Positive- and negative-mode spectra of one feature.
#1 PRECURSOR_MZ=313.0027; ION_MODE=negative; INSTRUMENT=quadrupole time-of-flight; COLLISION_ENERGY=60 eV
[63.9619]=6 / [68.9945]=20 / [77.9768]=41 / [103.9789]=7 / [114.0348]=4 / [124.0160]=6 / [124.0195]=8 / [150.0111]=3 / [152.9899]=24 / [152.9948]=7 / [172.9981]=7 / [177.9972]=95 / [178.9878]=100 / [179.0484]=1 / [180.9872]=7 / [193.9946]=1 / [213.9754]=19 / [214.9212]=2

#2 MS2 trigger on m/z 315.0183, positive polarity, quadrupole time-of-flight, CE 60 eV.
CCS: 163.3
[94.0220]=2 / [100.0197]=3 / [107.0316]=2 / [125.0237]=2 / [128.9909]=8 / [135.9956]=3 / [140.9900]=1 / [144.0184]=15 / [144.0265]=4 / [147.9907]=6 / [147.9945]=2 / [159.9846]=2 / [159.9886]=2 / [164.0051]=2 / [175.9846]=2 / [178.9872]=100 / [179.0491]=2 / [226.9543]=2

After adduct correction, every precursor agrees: 314.0100 from 313.0027 as [M-H]-; 314.0110 from 315.0183 as [M+H]+.
1. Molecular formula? C10H10ClF3N2O2S
2. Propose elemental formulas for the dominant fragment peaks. from the [M+H]+ precursor, 178.9872 C7H3ClF3+, 144.0184 C7H3F3+
3. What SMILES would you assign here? O=S(=O)(NC1CNC1)c1ccc(Cl)cc1C(F)(F)F
